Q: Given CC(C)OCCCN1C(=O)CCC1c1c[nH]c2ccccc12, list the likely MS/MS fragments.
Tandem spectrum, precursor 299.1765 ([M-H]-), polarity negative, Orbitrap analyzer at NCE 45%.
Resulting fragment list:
128.0492 41 C9H6N-
154.0650 82 C11H8N-
155.0728 274 C11H9N-
156.0805 999 C11H10N-
182.0598 93 C12H8NO-
299.1743 138 C18H23N2O2-
